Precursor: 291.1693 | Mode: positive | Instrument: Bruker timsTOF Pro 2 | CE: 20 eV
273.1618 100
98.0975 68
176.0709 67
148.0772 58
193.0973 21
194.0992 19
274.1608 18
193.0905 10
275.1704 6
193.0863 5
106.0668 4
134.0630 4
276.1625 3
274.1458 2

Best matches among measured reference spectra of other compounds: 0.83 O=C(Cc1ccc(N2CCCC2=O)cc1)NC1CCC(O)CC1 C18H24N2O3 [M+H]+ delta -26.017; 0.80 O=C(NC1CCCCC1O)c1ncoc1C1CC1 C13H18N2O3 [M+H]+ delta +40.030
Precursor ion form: [M+H]+
Which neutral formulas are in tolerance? C11H22F4N2O2 (+1.0 ppm), C16H25ClF2 (+2.5 ppm), C16H22N2O3 (-3.5 ppm), C14H21F3N2O (+4.9 ppm), C12H26N4S2 (+7.4 ppm); 15 CHNOPSFCl formulas within 10 ppm
Which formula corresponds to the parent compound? C16H22N2O3
Determine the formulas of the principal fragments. 273.1618 C16H21N2O2+; 193.0973 C10H13N2O2+; 176.0709 C10H10NO2+; 148.0772 C9H10NO+; 98.0975 C6H12N+
Compound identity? 2-(4-acetamidophenyl)-N-(4-hydroxycyclohexyl)acetamide
Structure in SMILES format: CC(=O)Nc1ccc(CC(=O)NC2CCC(O)CC2)cc1
